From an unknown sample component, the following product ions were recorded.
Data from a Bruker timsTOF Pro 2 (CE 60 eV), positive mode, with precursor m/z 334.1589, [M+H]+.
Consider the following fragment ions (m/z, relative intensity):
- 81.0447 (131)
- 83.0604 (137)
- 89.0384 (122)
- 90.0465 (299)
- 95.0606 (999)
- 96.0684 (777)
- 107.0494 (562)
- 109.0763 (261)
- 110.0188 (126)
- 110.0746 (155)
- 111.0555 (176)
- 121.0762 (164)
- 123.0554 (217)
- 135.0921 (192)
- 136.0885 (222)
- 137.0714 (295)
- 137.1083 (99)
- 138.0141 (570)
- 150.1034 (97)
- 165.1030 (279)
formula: C17H23N3O2S
smiles: Cn1ccnc1C1OCCCC1NCc1ccc(S(C)=O)cc1
